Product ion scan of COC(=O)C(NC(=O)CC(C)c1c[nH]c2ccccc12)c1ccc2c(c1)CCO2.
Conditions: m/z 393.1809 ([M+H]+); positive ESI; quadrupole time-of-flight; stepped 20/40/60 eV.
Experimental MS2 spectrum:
91.055:3[C7H7+] 133.065:4[C9H9O+] 144.081:20[C10H10N+] 147.045:10[C9H7O2+] 148.052:10[C9H8O2+] 163.076:66[C10H11O2+] 191.071:100[C11H11O3+]
CCS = 191.0
